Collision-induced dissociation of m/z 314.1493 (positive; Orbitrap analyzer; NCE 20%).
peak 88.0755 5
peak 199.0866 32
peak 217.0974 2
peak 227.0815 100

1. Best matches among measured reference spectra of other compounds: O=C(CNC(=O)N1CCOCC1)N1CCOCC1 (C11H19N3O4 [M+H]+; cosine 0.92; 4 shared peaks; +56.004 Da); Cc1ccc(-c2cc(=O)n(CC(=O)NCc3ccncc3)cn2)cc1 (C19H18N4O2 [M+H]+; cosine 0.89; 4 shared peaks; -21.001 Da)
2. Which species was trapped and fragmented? [M+H]+
3. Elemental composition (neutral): C17H19N3O3
4. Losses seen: C4H9NO (morpholine) to 227.0815
5. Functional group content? amide; benzene ring; morpholine
6. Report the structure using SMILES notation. c1cccc(C)c1-c1ccc(=O)n(CC(=O)N2CCOCC2)n1
